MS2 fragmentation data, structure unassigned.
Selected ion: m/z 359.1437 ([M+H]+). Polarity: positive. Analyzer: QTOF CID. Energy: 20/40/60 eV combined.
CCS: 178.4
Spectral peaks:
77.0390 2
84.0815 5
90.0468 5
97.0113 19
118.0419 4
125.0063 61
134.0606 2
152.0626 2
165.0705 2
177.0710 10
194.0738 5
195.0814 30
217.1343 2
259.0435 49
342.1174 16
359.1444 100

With [M+H]+ as the ion type, we get M = 359.1437 - 1.0073 = 358.1364.
How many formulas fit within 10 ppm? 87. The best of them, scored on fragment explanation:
C9H18ClF3N10 +2.2 ppm, 99%
C10H24FN6O3PS +3.3 ppm, 96%
C19H22N2O3S +3.7 ppm, 100%
Assigned: C19H22N2O3S; ppm error +3.7; rings + double bonds 10.
The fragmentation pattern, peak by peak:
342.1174 C19H20NO3S+, loss of ammonia (H3N)
259.0435 C14H11O3S+, loss of C5H12N2
125.0063 C6H5OS+, loss of C13H18N2O2
118.0419 C8H6O+, loss of C11H17N2O2S
97.0113 C5H5S+, loss of C14H18N2O3
90.0468 C7H6+, loss of C12H17N2O3S
84.0815 C5H10N+, loss of C14H13NO3S; tetrahydropyridinium (piperidine type)
Substructures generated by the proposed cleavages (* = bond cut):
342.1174 *C1CCCN(C(=O)c2ccccc2CS(=O)(=O)c2ccccc2)C1
259.0435 *C(=O)c1ccccc1CS(=O)(=O)c1ccccc1
118.0419 *Cc1ccccc1C(*)=O
90.0468 *Cc1ccccc1*
It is 1-{2-[(benzenesulfonyl)methyl]benzoyl}piperidin-3-amine, C19H22N2O3S; SMILES string NC1CCCN(C(=O)c2ccccc2CS(=O)(=O)c2ccccc2)C1.
